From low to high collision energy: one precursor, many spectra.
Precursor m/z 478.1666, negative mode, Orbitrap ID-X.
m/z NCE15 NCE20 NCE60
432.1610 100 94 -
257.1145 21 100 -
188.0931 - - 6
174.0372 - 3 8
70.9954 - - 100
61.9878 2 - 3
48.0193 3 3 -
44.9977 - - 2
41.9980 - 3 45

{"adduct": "[M+HCOO]-", "formula": "C22H23N7OS", "smiles": "Cc1cc(C)n(-c2cc(NCCNC(=O)c3sc(-c4ccccc4)nc3C)ncn2)n1"}
